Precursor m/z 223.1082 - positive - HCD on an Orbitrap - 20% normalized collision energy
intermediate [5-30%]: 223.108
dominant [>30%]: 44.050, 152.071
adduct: [M+H]+
formula: C11H14N2O3
precursor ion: C11H15N2O3+
groups: amide; secondary amine; benzene ring
smiles: CNCC(=O)Nc1ccc2c(c1)OCCO2
